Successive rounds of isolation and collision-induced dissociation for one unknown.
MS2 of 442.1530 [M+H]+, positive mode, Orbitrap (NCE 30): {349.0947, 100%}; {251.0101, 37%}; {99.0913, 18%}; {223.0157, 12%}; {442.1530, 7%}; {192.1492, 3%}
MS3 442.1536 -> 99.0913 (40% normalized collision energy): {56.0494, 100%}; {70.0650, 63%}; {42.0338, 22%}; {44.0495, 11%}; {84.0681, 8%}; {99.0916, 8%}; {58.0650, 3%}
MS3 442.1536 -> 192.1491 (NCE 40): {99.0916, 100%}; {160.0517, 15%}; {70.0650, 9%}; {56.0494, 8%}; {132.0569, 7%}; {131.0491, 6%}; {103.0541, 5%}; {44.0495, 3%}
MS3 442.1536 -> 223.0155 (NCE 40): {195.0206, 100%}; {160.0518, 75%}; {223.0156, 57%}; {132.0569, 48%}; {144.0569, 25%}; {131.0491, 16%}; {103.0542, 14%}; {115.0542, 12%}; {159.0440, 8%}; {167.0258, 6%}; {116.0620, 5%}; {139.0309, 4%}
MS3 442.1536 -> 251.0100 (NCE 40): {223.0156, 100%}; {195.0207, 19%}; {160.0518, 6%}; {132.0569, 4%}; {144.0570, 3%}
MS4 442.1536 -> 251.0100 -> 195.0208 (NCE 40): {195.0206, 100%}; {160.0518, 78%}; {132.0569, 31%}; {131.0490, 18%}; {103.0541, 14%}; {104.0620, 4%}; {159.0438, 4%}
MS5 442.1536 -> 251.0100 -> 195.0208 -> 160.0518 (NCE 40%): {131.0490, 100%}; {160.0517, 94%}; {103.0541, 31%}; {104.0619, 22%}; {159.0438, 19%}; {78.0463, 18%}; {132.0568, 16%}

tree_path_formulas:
C23H25ClN3O4+ -(C18H14ClNO4)-> C5H11N2+
C23H25ClN3O4+ -(C12H7ClO4)-> C11H18N3+
C23H25ClN3O4+ -(C12H17N3O)-> C11H8ClO3+
C23H25ClN3O4+ -(C11H17N3)-> C12H8ClO4+ -(C2O2)-> C10H8ClO2+ -(Cl)-> C10H8O2+
Q: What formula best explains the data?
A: C23H24ClN3O4
Q: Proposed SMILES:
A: Cc1c(CC(=O)N2CCN(CCc3ccccn3)CC2)c(=O)oc2cc(O)c(Cl)cc12
